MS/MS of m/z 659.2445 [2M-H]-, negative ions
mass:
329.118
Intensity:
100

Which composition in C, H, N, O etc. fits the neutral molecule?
C15H18N6OS
Instrument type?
Bruker timsTOF Pro 2
CE:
20 eV
Collision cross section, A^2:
270.1
